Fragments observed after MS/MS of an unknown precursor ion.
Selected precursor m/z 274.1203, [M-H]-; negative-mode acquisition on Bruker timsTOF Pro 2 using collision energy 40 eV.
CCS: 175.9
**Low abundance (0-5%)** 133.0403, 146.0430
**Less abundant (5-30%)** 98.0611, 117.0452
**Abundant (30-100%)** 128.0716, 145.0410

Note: [M-H]- assumed; M = 274.1203 + 1.0073 = 275.1276 Da.
16 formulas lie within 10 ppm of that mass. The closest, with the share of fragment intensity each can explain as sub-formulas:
C14H17N3O3 +2.1 ppm, 98%
C12H22NO4P -3.9 ppm, 85%
C10H21F3NO2P +5.0 ppm, 87%
In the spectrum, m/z 117.0452 is attributed to C7H5N2- from C14H17N3O3, which C10H21F3NO2P cannot reproduce.
Preferred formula C14H17N3O3 -- +2.1 ppm, RDBE 8, strongest fragment support.
How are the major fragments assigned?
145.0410 C8H5N2O-, loss of C6H11NO2
133.0403 C7H5N2O-, loss of C7H11NO2
128.0716 C6H10NO2-, loss of C8H6N2O
117.0452 C7H5N2-, loss of C7H11NO3
98.0611 C5H8NO-, loss of C9H8N2O2
Substructure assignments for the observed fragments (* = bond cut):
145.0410 *Cc1ccc2[nH]c(=O)[nH]c2c1
133.0403 *c1ccc2[nH]c(=O)[nH]c2c1
128.0716 *NC(=O)C1CCCOC1
Assigned: N-[(2-oxo-2,3-dihydro-1H-1,3-benzodiazol-5-yl)methyl]oxane-3-carboxamide / C14H17N3O3 / O=C(NCc1ccc2[nH]c(=O)[nH]c2c1)C1CCCOC1
The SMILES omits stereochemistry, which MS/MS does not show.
